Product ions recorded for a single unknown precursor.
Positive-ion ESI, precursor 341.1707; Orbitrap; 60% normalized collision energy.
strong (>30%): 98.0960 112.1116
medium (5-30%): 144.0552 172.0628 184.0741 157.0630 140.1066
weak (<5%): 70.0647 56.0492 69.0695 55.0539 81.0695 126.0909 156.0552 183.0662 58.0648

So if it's [M+H]+, the molecule itself is 341.1707 - 1.0073 = 340.1634 Da.
Exam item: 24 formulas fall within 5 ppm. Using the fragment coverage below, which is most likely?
C12H20F4N6O -0.1 ppm, 92%
C15H19F3N6 +3.2 ppm, 91%
C17H20N6O2 -4.0 ppm, 100%
The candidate C17H20N6O2 wins on explained fragment intensity; error -4.0 ppm, RDBE 11.
Fragment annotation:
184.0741 C10H8N4+, loss of C7H13N2O2
157.0630 C9H7N3+, loss of C8H14N3O2
144.0552 C8H6N3+, loss of C9H15N3O2
140.1066 C8H14NO+, loss of C9H7N5O
112.1116 C7H14N+, loss of C10H7N5O2
98.0960 C6H12N+, loss of C11H9N5O2
70.0647 C4H8N+, loss of C13H13N5O2
Substructures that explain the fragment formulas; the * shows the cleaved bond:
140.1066 *CC(=O)N1CCCC(C)C1
98.0960 *N1CCCC(C)C1
Assigned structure CC1CCCN(C(=O)Cn2c(-c3nonc3N)nc3ccccc32)C1; molecular formula C17H20N6O2.
